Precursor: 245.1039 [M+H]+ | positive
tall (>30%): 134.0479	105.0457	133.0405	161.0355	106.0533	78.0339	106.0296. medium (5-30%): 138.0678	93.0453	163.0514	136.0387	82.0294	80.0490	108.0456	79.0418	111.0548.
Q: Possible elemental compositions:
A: C9H13FN4O3 (-2.2 ppm), C12H12N4O2 (+2.4 ppm), C6H14F2N4O4 (-6.9 ppm), C11H16O6 (+7.9 ppm), C8H18ClFN2O3 (-9.7 ppm); 16 CHNOPSFCl formulas within 10 ppm
Q: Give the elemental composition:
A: C12H12N4O2
Q: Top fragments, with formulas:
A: 163.0514 C8H7N2O2+, 161.0355 C8H5N2O2+, 134.0479 C7H6N2O+, 133.0405 C7H5N2O+, 106.0533 C6H6N2+, 105.0457 C6H5N2+, 93.0453 C5H5N2+, 82.0294 C4H4NO+
Q: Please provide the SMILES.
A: Cc1noc2ncc(C(=O)N(C)CCC#N)cc12
Q: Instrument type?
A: Bruker timsTOF Pro 2
Q: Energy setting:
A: 40 eV
Q: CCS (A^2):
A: 156.7
